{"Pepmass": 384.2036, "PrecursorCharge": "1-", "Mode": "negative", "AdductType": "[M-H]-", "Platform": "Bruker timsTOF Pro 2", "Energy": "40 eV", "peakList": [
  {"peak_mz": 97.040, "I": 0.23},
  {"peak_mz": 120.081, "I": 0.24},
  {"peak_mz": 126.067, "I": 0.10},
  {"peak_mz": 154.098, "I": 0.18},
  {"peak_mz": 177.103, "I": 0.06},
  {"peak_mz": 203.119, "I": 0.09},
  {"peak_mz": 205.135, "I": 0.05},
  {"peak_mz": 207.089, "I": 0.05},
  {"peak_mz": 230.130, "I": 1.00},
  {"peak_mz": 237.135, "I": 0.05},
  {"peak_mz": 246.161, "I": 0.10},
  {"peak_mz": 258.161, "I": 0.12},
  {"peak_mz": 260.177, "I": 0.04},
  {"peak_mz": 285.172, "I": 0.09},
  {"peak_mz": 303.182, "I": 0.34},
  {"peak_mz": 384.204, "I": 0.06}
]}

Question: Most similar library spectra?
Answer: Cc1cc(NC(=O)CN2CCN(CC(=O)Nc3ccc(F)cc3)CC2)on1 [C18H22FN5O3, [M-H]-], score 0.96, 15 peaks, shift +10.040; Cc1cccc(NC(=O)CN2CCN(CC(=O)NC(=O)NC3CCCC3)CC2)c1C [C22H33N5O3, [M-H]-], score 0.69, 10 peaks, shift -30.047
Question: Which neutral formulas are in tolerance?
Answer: C20H27N5O3 (-1.3 ppm), C13H32N5O6P (+4.8 ppm), C16H33ClFN3O4 (-9.0 ppm); 51 CHNOPSFCl formulas within 10 ppm
Question: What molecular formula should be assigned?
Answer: C20H27N5O3
Question: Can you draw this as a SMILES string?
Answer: c1(C)c(C)cccc1NC(=O)CN1CCN(CC(=O)Nc2cc(C)no2)CC1
